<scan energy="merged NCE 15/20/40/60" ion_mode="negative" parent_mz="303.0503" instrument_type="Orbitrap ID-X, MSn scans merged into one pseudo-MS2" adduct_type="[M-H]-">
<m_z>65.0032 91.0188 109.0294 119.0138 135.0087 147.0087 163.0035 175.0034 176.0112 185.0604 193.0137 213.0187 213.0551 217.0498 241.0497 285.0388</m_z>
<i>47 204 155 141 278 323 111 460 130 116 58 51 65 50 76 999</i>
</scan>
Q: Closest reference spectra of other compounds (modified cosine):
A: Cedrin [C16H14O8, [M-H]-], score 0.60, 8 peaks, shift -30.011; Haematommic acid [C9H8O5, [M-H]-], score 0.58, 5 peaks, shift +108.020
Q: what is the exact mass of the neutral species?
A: 304.0583
Q: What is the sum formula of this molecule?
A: C15H12O7
